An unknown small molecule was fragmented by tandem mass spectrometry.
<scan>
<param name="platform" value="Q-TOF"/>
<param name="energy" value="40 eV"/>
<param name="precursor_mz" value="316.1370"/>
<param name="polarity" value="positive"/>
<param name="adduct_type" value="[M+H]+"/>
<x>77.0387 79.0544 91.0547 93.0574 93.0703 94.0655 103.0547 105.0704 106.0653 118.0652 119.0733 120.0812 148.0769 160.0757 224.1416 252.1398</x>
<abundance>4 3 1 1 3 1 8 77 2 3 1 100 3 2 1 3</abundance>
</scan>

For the [M+H]+ case the neutral comes to 316.1370 - 1.0073 = 315.1297 Da.
Accurate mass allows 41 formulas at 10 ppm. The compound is C18H21NO2S (+1.3 ppm, 9 rings plus double bonds).
Fragment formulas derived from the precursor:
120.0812 C8H10N+, loss of C10H12O2S
105.0704 C8H9+, loss of C10H13NO2S
103.0547 C8H7+, loss of C10H15NO2S
79.0544 C6H7+, loss of C12H15NO2S
77.0387 C6H5+, loss of C12H17NO2S; phenyl
These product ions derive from Cc1ccc(CC(=O)Nc2cccc(CS(C)=O)c2C)cc1, molecular formula C18H21NO2S.
